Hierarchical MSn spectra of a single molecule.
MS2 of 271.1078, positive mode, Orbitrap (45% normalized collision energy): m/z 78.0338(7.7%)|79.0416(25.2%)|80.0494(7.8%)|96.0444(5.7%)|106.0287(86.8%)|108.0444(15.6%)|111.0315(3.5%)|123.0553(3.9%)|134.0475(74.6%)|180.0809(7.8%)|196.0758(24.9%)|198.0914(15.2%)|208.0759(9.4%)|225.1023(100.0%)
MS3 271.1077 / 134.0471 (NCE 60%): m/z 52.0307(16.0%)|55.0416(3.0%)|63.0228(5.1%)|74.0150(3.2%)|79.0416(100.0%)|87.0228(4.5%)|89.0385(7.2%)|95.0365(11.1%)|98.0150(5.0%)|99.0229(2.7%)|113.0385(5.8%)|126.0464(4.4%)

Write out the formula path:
C15H15N2O3+, minus C8H9O2 gives C7H6N2O+
Give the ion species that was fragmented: [M+H]+. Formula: C15H14N2O3. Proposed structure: O=C(NC(Cc1ccccc1)C(=O)O)c1cccnc1.
